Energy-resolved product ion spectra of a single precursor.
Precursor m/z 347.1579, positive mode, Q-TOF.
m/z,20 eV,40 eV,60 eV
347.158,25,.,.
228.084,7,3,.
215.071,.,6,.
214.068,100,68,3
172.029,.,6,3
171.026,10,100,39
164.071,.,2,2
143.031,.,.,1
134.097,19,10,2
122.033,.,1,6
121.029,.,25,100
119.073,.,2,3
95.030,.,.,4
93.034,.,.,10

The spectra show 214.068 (C10H10F2NO2+) as the strongest signal at low energy, with 121.029 (C7H5O2+) taking its place at high energy.
adduct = [M+H]+
fragments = 214.068 C10H10F2NO2+; 171.026 C8H5F2O2+; 121.029 C7H5O2+
formula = C19H20F2N2O2
smiles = CN1CCN(C(=O)c2ccc(OC(F)F)cc2)C(c2ccccc2)C1
